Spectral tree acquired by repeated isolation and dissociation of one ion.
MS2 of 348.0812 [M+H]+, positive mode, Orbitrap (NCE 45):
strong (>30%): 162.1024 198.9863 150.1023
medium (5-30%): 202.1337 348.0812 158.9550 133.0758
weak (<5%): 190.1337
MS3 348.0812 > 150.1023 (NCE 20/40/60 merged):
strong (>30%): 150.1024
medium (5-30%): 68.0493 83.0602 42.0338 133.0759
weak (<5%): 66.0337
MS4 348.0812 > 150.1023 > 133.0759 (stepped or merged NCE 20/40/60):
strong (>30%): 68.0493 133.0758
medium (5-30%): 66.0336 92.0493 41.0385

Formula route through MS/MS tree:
C15H19BrN5+ -(C7H7BrN2)-> C8H12N3+ -(H3N)-> C8H9N2+
Molecular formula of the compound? C15H18BrN5
Enter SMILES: Cc1cc(N2CC(Cn3cc(Br)cn3)C2)nc(C2CC2)n1
